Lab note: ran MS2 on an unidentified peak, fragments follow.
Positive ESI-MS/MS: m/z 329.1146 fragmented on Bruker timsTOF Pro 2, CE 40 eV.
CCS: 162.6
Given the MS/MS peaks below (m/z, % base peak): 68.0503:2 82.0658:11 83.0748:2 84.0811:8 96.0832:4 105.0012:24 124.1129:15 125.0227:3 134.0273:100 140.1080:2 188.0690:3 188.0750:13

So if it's [M+H]+, the molecule itself is 329.1146 - 1.0073 = 328.1073 Da.
Searched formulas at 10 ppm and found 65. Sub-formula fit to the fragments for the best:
C10H13F5N6O +0.7 ppm, 98%
C12H19F3N2O3S +1.4 ppm, 98%
C10H16N8O3S +2.2 ppm, 98%
C14H20N2O5S -6.0 ppm, 98%
Fragment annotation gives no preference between C12H19F3N2O3S and C10H13F5N6O; C12H19F3N2O3S is the formula (+1.4 ppm, RDBE 3).
Top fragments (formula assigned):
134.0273 C4H8NO2S+, loss of C8H12F3NO
124.1129 C8H14N+, loss of C4H6F3NO3S
105.0012 C3H5O2S+, loss of C9H15F3N2O
84.0811 C5H10N+, loss of C7H10F3NO3S; tetrahydropyridinium (piperidine type)
82.0658 C5H8N+, loss of C7H12F3NO3S
These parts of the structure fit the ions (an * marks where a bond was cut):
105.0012 *S(=O)(=O)C1CC1
84.0811 *C1CCN(*)CC1
82.0658 *C1CCN(*)CC1
Here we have N-[1-(cyclopropanesulfonyl)piperidin-4-yl]-4,4,4-trifluorobutanamide, C12H19F3N2O3S, whose SMILES is O=C(CCC(F)(F)F)NC1CCN(S(=O)(=O)C2CC2)CC1.
